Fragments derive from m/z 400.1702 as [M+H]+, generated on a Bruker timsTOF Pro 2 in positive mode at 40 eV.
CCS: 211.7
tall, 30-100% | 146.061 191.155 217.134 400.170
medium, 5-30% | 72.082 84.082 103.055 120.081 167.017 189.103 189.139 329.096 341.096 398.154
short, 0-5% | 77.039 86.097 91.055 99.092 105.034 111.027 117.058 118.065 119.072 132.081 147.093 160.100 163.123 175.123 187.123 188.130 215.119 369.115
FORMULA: C21H25N3O3S
NAME: N-(1,1-dioxo-2,3-dihydro-1lambda6-benzothiophen-3-yl)-4-(4-ethylpiperazin-1-yl)benzamide
SMILES: CCN1CCN(c2ccc(C(=O)NC3CS(=O)(=O)c4ccccc43)cc2)CC1
